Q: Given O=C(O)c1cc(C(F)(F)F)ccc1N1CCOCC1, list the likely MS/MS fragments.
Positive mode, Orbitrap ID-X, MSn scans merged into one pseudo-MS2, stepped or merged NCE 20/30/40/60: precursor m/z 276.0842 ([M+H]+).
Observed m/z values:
Strong (> 30 %):
276.0844 / 212.0682 / 258.0735
Medium (5–30 %):
228.0631 / 143.0728 / 180.0619 / 192.0619 / 240.0632 / 214.0475 / 200.0681 / 159.0415 / 131.0727 / 172.0557 / 173.0208 / 73.0282 / 115.0541
